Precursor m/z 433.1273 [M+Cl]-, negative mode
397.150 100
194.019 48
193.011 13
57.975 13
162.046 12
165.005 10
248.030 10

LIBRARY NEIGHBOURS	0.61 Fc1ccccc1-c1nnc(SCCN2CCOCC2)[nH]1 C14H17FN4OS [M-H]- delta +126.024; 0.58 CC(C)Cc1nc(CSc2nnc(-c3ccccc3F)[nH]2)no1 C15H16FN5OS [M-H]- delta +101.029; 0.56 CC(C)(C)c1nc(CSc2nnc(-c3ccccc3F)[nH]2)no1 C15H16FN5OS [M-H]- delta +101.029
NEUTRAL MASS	398.1577
FORMULA	C21H23FN4OS
PRECURSOR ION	C21H23ClFN4OS-
RDBE	12
SMILES	CC(CCc1ccccc1)NC(=O)C(C)Sc1n[nH]c(-c2ccccc2F)n1
INSTRUMENT	Orbitrap ID-X, MSn scans merged into one pseudo-MS2
COLLISION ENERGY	merged NCE 15/20/40/60
